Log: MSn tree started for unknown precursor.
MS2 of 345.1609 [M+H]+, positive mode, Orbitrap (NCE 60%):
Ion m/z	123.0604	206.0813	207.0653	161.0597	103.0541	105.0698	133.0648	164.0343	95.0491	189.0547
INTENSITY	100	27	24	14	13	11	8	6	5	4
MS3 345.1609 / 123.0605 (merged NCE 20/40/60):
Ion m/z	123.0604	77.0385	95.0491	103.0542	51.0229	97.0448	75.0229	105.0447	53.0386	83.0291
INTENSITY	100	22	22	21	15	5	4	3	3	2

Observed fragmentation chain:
C19H22FN2O3+, minus C11H14N2O3 gives C8H8F+
Question: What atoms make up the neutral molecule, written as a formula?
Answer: C19H21FN2O3
Question: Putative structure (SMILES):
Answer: Cc1ccc(CNC(=O)c2coc3c2C(=O)NCC(C)(C)C3)cc1F
